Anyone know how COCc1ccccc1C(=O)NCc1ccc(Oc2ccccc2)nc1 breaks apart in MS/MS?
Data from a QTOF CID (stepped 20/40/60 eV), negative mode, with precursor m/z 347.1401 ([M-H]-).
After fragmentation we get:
93.035(0.10) [C6H5O-]
107.038(0.15) [C6H5NO-]
131.038(0.59) [C8H5NO-]
144.046(0.08) [C9H6NO-]
170.061(0.02) [C11H8NO-]
184.077(0.45) [C12H10NO-]
315.114(0.40) [C20H15N2O2-]
347.140(1.00) [C21H19N2O3-]
